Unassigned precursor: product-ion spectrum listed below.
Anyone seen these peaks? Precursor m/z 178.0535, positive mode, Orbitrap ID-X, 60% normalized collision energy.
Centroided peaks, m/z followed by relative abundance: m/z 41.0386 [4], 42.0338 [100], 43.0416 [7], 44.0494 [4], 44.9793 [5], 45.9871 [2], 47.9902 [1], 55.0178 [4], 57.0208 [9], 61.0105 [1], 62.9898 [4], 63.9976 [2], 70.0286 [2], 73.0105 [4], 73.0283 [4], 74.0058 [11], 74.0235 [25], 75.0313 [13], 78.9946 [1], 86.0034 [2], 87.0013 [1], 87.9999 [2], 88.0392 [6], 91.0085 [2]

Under [M+H]+, neutral M equals 178.0535 - 1.0073 = 177.0462 Da.
Exam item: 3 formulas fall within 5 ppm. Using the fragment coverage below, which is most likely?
C4H5F2N5O 0.0 ppm, 62%
C6H11NO3S +1.5 ppm, 97%
C6H9ClFN3 -3.8 ppm, 53%
C6H11NO3S explains m/z 74.0235 as C2H4NO2+, a fragment for which C4H5F2N5O has no subformula.
Formula C6H11NO3S matches the most product ion signal (+1.5 ppm, 2 rings plus double bonds).
Explaining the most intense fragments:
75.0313 C2H5NO2+, loss of C4H7OS
74.0235 C2H4NO2+, loss of C4H8OS
74.0058 C2H4NS+, loss of C4H8O3
57.0208 C2H3NO+, loss of C4H9O2S
42.0338 C2H4N+, loss of C4H8O3S
Molecule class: Carboxylic acids and derivatives / Amino acids, peptides, and analogues
Here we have Alliin, C6H11NO3S, whose SMILES is C=CC[S+]([O-])CC(N)C(=O)O.
